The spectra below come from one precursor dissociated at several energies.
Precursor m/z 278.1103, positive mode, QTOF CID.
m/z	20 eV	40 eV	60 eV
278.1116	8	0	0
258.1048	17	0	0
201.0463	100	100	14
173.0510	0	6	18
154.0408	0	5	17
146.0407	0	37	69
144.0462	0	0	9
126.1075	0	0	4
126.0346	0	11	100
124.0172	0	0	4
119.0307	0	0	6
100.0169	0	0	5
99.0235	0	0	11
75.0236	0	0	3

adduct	[M+H]+
fragments	258.1048 C14H13FN3O+; 201.0463 C11H6FN2O+; 173.0510 C10H6FN2+
formula	C14H13F2N3O
smiles	CC(F)CNC(=O)c1ccc(-c2cncnc2)cc1F
name	2-fluoro-N-(2-fluoropropyl)-4-(pyrimidin-5-yl)benzamide
